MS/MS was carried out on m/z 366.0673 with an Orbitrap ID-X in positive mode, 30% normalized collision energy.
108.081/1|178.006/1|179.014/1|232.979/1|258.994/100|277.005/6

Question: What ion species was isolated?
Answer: [M+H]+
Question: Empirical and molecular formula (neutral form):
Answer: C16H16ClN3O3S
Question: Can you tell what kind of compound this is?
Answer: Benzodiazines
Question: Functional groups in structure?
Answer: lactam; aniline nitrogen; sulfonamide; benzene ring; aryl chloride
Question: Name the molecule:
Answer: BIDD:GT0410
Question: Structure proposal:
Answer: Cc1ccccc1N1C(=O)c2cc(S(N)(=O)=O)c(Cl)cc2NC1C
